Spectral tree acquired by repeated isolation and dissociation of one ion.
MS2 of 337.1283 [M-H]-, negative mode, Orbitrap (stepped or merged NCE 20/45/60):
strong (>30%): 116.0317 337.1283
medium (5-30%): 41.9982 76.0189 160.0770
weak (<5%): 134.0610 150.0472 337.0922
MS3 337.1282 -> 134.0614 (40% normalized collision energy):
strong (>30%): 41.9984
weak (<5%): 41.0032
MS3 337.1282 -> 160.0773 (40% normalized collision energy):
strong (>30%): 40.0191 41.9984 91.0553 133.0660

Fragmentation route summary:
C16H16F3N4O- -(C8H8F3N3)-> C8H8NO-
FORMULA	C16H17F3N4O
SMILES	Cc1cccc(C(=O)NCc2nnc3n2CCC(C(F)(F)F)C3)c1
